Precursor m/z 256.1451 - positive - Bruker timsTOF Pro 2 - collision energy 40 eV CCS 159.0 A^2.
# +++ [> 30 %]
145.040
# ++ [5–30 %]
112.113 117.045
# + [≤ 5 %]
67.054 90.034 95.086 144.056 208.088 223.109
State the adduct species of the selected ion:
[M+H]+
Elemental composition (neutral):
C15H17N3O
What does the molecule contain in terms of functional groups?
amide, pyridine
What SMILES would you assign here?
O=C(NCC1(C2CC2)CC1)c1c[nH]c2cccnc12
